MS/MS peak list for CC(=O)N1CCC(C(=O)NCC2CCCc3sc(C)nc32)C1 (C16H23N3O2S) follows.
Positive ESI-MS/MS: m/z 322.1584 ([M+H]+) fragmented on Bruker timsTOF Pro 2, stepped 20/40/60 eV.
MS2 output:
strong (>30%): 166.069 322.159
medium (5-30%): 70.065 91.055 97.011 98.060 125.043 183.096 280.148
weak (<5%): 81.070 154.069 195.096
